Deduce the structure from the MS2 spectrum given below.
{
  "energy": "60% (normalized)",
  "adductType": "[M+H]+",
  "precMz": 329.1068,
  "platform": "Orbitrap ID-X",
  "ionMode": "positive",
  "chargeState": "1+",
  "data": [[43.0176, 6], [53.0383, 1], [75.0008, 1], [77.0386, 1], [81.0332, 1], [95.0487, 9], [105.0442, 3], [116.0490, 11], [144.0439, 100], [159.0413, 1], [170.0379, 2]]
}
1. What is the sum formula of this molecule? C16H16N4O2S
2. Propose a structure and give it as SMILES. Cc1onc(-c2ccccc2)c1C(=O)Nc1nnc(C(C)C)s1
3. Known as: 5-methyl-3-phenyl-N-[5-(propan-2-yl)-1,3,4-thiadiazol-2-yl]-1,2-oxazole-4-carboxamide
